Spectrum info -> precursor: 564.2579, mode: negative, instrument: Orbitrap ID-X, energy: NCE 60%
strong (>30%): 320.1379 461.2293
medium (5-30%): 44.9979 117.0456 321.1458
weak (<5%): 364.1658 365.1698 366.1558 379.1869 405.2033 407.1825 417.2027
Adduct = [M+HCOO]-
Candidate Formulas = C27H33N7O4 (+0.6 ppm), C21H43F2N3O5S2 (-2.9 ppm), C21H42N7O2PS2 (+3.5 ppm); 108 CHNOPSFCl formulas within 5 ppm
Formula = C27H33N7O4
Class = Benzenoids > Benzene and substituted derivatives > N-phenylureas
Smiles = CNC(=O)Nc1ccc(-c2nc(N3CC4CCC(C3)O4)c3cnn(C4CCC5(CC4)OCCO5)c3n2)cc1
